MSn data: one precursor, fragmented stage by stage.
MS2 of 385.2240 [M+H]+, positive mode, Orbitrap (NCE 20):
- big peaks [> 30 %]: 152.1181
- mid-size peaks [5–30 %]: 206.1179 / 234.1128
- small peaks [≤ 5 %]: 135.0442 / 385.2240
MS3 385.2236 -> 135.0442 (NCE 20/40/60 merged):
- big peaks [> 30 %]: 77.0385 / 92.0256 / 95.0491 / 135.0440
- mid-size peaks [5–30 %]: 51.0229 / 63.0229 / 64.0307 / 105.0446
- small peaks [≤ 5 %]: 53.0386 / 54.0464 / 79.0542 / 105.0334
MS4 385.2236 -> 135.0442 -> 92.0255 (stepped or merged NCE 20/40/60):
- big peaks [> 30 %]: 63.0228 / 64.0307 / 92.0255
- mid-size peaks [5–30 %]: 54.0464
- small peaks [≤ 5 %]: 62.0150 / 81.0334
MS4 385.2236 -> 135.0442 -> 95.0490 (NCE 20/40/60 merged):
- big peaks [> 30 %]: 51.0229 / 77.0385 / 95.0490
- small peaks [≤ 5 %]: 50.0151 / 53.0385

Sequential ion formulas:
C21H29N4O3+ -(C13H22N4O)-> C8H7O2+ -(C2H3O)-> C6H4O+
C21H29N4O3+ -(C13H22N4O)-> C8H7O2+ -(C2O)-> C6H7O+
Which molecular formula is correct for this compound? C21H28N4O3
Can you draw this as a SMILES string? COc1ccccc1C(=O)NC(C(=O)N1CCC(c2nccn2C)C1)C(C)C
